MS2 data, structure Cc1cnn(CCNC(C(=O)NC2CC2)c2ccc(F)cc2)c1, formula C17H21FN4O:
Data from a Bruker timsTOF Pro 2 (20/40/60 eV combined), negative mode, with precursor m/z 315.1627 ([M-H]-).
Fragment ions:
tall [> 30 %]: m/z 81.047, 136.056, 315.164
medium [5–30 %]: m/z 95.031, 107.062, 134.040, 136.065
short [≤ 5 %]: m/z 79.030, 109.045, 134.071, 134.073
